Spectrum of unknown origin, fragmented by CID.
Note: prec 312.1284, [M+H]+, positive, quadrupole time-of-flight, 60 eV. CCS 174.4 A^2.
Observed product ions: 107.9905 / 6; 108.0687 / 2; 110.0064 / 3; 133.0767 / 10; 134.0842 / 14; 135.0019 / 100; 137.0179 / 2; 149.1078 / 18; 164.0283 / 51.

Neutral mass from [M+H]+: 312.1284 - 1.0073 = 311.1211 Da.
A 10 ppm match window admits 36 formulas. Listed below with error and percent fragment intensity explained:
C16H17N5S +2.1 ppm, 100%
C15H22ClN3S -3.8 ppm, 100%
C13H21N5S2 -8.7 ppm, 100%
C13H21N5S2 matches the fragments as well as C16H17N5S; still, the formula is C16H17N5S (+2.1 ppm, RDBE 11).
So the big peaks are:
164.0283 C7H6N3S+, loss of C9H12N2
149.1078 C9H13N2+, loss of C7H5N3S
135.0019 C6H3N2S+, loss of C10H15N3
134.0842 C8H10N2+, loss of C8H8N3S
133.0767 C8H9N2+, loss of C8H9N3S
Result: 2-cyclopropyl-1-methyl-5-{thieno[3,2-d]pyrimidin-4-yl}-1H,4H,5H,6H,7H-imidazo[4,5-c]pyridine | C16H17N5S | Cn1c(C2CC2)nc2c1CCN(c1ncnc3ccsc13)C2
